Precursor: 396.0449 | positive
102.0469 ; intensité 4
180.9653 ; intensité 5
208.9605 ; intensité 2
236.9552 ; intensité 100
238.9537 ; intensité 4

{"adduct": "[M+H]+", "formula": "C17H18BrNO5", "smiles": "COC(=O)C1CN(C(=O)c2oc3ccc(Br)cc3c2C)CC(C)O1", "name": "methyl (6R)-4-(5-bromo-3-methyl-1-benzofuran-2-carbonyl)-6-methylmorpholine-2-carboxylate", "instrument": "Bruker timsTOF Pro 2", "collision_energy": "40 eV", "ccs": "183.6"}
